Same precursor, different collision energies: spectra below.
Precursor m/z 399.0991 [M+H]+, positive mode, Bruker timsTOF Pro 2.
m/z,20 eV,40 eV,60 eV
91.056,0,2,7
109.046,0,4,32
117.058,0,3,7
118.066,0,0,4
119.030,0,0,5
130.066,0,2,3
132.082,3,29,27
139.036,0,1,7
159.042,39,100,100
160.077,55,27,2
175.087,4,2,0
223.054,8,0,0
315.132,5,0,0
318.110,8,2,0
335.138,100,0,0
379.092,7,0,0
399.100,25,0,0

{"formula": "C18H17F3N2O3S", "smiles": "O=C1Cc2ccccc2N1CCNS(=O)(=O)Cc1cccc(C(F)(F)F)c1"}
